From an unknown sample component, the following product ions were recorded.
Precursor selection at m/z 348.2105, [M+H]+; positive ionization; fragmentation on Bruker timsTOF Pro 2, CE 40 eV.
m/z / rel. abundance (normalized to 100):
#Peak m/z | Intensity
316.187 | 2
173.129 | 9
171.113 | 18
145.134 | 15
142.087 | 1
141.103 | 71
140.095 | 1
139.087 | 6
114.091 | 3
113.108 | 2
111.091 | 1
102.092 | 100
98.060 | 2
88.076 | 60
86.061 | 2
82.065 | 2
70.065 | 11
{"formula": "C16H27F2N3O3", "smiles": "C1(=O)CN(C(=O)NCC2CCC(F)(F)CC2)CCCN1CCOC", "name": "N-[(4,4-difluorocyclohexyl)methyl]-4-(2-methoxyethyl)-3-oxo-1,4-diazepane-1-carboxamide"}
